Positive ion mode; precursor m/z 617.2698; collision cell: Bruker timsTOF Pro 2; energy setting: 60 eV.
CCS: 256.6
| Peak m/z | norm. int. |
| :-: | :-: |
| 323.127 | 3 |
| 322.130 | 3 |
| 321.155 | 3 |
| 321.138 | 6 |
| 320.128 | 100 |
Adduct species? [2M+Na]+. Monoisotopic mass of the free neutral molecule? 297.1399. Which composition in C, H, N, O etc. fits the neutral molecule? C15H23NO3S.
